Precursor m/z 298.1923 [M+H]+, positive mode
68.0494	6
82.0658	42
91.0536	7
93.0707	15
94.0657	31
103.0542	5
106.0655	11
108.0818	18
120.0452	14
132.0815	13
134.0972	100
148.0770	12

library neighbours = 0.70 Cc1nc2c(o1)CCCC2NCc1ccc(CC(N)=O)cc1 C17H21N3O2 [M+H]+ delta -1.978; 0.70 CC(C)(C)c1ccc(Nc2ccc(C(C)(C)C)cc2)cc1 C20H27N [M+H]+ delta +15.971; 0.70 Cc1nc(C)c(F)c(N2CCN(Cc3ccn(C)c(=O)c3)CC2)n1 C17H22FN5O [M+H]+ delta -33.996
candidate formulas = C18H23N3O (+3.1 ppm), C17H28ClNO (-3.1 ppm), C13H23F4N3 (+7.4 ppm); 14 CHNOPSFCl formulas within 10 ppm
formula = C18H23N3O
fragments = 148.0770 C9H10NO+, 134.0972 C9H12N+, 132.0815 C9H10N+, 120.0452 C7H6NO+, 108.0818 C7H10N+, 94.0657 C6H8N+, 93.0707 C7H9+, 82.0658 C5H8N+
smiles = Cn1cccc1C1CCCN1CCC(=O)Nc1ccccc1
name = 3-[2-(1-methyl-1H-pyrrol-2-yl)pyrrolidin-1-yl]-N-phenylpropanamide
instrument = Bruker timsTOF Pro 2
collision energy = 40 eV
ccs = 173.1
